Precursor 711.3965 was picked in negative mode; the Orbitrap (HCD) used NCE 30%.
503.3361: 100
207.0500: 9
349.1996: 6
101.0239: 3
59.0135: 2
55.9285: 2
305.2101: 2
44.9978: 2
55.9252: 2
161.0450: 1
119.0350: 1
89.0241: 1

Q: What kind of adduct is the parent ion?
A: [M+HCOO]-
Q: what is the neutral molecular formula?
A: C36H58O11
Q: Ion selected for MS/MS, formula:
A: C37H59O13-
Q: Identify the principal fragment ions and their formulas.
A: 503.3361 C30H47O6-, 207.0500 C7H11O7-, 101.0239 C4H5O3-
Q: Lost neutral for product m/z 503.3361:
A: C7H12O7
Q: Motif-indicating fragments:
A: 59.0135 = acetate or sugar cross-ring ion
Q: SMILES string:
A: CC1(C)CCC2(C(=O)OC3OC(CO)C(O)C(O)C3O)CCC3(C)C(=CCC4C5(C)CC(O)C(O)C(C)(C)C5C(O)CC43C)C2C1O
